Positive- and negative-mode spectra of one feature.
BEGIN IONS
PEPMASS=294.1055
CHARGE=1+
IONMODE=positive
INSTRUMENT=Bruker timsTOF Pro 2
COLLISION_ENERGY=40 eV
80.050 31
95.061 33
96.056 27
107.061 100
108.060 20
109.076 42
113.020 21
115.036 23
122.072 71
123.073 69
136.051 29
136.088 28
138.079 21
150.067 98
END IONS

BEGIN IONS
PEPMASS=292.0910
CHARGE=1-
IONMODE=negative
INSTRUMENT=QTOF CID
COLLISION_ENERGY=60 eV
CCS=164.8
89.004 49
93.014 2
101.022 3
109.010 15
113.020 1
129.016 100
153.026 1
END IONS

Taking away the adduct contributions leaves 293.0982 from 294.1055 as [M+H]+, 293.0983 from 292.0910 as [M-H]-.
FORMULA: C14H13F2N3O2
FRAGMENTS: from the [M-H]- precursor, 129.016 C6H3F2O-, 109.010 C6H2FO-, 101.022 C5H3F2-
SMILES: O=C(COc1ccc(F)c(F)c1)Nc1n[nH]cc1C1CC1
